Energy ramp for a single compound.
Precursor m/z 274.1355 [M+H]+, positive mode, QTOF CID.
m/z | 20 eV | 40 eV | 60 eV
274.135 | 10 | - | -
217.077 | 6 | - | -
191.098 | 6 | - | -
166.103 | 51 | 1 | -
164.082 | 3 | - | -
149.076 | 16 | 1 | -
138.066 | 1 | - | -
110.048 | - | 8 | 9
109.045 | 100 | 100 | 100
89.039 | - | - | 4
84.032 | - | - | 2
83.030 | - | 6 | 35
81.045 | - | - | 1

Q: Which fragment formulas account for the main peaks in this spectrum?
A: 166.103 C10H13FN+; 149.076 C10H10F+; 109.045 C7H6F+
Q: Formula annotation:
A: C15H16FN3O
Q: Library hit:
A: N-cyclopropyl-N-[(2-fluorophenyl)methyl]-4-methyl-1H-pyrazole-3-carboxamide
Q: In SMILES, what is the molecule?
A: Cc1c[nH]nc1C(=O)N(Cc1ccccc1F)C1CC1
